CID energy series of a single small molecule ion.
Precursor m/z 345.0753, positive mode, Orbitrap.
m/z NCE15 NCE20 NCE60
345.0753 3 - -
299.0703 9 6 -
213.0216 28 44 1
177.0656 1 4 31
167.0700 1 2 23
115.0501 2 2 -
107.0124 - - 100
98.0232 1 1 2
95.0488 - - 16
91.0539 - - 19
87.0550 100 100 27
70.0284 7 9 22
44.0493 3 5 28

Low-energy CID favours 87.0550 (C3H7N2O+), whereas high-energy CID favours 107.0124 (C6H3O2+).
1. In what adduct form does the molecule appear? [M+H]+
2. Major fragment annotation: 213.0216 C9H9O4S+, 107.0124 C6H3O2+, 95.0488 C6H7O+, 91.0539 C7H7+, 87.0550 C3H7N2O+, 70.0284 C3H4NO+, 44.0493 C2H6N+
3. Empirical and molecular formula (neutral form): C13H16N2O7S
4. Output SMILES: NC(=O)CC(NS(=O)(=O)c1ccc2c(c1)OCCCO2)C(=O)O
